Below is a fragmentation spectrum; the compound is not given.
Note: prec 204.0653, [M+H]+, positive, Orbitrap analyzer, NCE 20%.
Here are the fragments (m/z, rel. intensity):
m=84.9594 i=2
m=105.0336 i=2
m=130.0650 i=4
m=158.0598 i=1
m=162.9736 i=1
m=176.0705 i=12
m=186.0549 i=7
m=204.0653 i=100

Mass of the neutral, [M+H]+ basis: 204.0653 - 1.0073 = 203.0580 Da
The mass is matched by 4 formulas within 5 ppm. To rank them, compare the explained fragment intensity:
C11H9NO3 -1.1 ppm, 90%
C6H10ClN5O +3.1 ppm, 7%
C5H10N5O2P +4.0 ppm, 7%
C9H11F2NS 0.0 ppm, 0%
Evidence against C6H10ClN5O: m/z 130.0650 is matched only by C9H8N+ from C11H9NO3.
Chosen: C11H9NO3. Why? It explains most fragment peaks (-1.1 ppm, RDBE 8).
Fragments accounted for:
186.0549 C11H8NO2+, loss of water (H2O)
176.0705 C10H10NO2+, loss of carbon monoxide (CO)
130.0650 C9H8N+, loss of C2H2O3
Structural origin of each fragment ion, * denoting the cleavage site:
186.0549 *C(=O)c1nc(C)oc1-c1ccccc1
Candidate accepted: Cc1nc(C(=O)O)c(-c2ccccc2)o1, C11H9NO3.
A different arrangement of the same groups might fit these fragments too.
